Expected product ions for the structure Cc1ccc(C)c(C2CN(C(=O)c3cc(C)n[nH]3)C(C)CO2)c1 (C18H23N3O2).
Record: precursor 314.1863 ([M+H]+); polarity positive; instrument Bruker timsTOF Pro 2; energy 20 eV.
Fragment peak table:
MEDIUM (5–30 %): 167.0880 213.1396 256.1453. STRONG (> 30 %): 109.0401 166.0983 188.1443 206.1549 314.1873.
Collision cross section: 168.8
